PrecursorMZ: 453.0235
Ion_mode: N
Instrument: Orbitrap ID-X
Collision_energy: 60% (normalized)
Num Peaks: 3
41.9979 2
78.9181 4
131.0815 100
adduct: [M-H]-
neutral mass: 454.0310
formula: C17H19BrN4O4S
rdbe: 10
smiles: NC(=O)NCCCC(NC(=O)Cc1csc(-c2cccc(Br)c2)n1)C(=O)O
